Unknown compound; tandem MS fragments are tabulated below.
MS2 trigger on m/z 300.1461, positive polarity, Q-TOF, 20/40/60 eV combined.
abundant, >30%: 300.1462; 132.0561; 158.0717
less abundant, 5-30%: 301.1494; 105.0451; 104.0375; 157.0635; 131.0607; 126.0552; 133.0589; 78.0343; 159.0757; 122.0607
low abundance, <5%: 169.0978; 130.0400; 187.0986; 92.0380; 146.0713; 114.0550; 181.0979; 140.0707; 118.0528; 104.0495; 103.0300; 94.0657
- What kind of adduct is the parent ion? [M+H]+
- Empirical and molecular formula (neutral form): C15H17N5O2
- Substructures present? amide, lactam, aniline nitrogen, nitrile, pyridine
- Give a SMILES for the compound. CNC(=O)C1CC(=O)N(C2CN(c3ccncc3C#N)C2)C1
- Compound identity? 1-[1-(3-cyanopyridin-4-yl)azetidin-3-yl]-N-methyl-5-oxopyrrolidine-3-carboxamide
